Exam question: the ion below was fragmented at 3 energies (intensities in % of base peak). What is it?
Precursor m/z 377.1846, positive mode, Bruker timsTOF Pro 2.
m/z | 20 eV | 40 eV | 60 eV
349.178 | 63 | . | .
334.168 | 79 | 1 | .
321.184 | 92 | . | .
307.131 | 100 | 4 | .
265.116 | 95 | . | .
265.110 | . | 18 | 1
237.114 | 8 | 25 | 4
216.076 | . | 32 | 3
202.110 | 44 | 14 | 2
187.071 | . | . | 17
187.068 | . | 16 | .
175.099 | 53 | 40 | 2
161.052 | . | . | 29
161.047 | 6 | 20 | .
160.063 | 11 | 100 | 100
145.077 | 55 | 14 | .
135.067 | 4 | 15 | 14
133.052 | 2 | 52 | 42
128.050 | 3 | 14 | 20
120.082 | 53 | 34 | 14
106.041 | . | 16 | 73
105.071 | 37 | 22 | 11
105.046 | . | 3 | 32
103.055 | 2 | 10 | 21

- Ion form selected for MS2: [M+H]+
- Peak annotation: 265.110 C15H13N4O+; 237.114 C14H13N4+; 175.099 C9H11N4+; 161.047 C7H5N4O+; 145.077 C9H9N2+; 135.067 C6H7N4+; 133.052 C6H5N4+; 128.050 C9H6N+
- what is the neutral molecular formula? C19H20N8O
- Structure, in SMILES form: CC(C)n1ncc2cc(NC(=O)C(Cc3ccccc3)n3cnnn3)cnc21
